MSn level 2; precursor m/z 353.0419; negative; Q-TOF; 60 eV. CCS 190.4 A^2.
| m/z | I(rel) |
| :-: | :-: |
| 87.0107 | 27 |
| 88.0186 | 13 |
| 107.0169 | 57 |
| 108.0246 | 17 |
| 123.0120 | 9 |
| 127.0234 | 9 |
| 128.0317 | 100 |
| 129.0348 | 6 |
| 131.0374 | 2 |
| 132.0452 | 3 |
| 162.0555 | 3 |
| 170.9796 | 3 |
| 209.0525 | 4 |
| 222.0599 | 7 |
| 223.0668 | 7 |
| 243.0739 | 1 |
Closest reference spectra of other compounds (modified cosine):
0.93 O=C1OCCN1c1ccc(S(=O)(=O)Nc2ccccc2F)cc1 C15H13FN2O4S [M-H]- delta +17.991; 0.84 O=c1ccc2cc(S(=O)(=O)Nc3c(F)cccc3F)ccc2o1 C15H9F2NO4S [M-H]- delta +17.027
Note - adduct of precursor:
[M-H]-
Monoisotopic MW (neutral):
354.0486
Formulas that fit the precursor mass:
C15H12F2N2O4S (+1.7 ppm), C11H19F4O2PS2 (-2.4 ppm), C13H9F3N6OS (-5.3 ppm), C9H12ClF5N4O3 (-7.4 ppm); 155 CHNOPSFCl formulas within 10 ppm
Q: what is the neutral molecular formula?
C15H12F2N2O4S
Which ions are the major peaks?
170.9796 C6H2FNO2S-, 162.0555 C9H8NO2-, 128.0317 C6H4F2N-, 108.0246 C6H3FN-, 88.0186 C6H2N-
Interpret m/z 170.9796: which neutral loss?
C9H9FNO2
Which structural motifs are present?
aniline nitrogen; sulfonamide; carbamate; benzene ring; aryl fluoride
SMILES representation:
O=S(=O)(Nc1ccc(F)cc1F)c1ccc(N2CCOC2=O)cc1
